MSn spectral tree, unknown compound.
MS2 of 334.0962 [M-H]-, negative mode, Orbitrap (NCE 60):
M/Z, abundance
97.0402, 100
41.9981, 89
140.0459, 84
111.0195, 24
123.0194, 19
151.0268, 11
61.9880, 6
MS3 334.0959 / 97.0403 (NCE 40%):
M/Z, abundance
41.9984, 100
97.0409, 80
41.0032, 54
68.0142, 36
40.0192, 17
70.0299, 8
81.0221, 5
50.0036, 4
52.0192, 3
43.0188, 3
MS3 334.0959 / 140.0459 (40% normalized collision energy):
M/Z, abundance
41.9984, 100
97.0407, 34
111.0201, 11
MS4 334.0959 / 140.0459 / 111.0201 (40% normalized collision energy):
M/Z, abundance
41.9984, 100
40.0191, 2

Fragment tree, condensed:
C16H17ClN3O3-, minus C12H12ClNO2 gives C4H5N2O-
C16H17ClN3O3-, minus C11H11ClO gives C5H6N3O2-, minus CH3N gives C4H3N2O2-
Composition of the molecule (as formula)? C16H18ClN3O3
Give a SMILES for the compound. CCCC(C(=O)NCc1cc(=O)[nH]c(=O)[nH]1)c1ccc(Cl)cc1
